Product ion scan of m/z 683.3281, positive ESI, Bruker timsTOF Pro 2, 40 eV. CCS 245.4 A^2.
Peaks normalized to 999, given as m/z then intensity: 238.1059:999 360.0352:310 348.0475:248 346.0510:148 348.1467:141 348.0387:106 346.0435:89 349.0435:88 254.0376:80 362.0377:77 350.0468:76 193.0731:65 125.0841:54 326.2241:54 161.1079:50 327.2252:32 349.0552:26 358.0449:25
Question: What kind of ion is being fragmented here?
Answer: [2M+H]+
Question: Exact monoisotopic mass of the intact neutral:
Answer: 341.1600
Question: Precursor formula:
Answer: C32H39N14O4+
Question: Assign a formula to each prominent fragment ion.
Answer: 238.1059 C8H12N7O2+
Question: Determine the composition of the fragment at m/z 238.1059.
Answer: C8H12N7O2+
Question: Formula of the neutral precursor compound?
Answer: C16H19N7O2
Question: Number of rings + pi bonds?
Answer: 11
Question: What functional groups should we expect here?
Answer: urea, benzene ring
Question: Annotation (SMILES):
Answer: Cc1nc(Cn2nnc(NC(=O)NC(C)c3ccccc3)c2C)no1
Question: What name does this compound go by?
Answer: 3-{5-methyl-1-[(5-methyl-1,2,4-oxadiazol-3-yl)methyl]-1H-1,2,3-triazol-4-yl}-1-(1-phenylethyl)urea
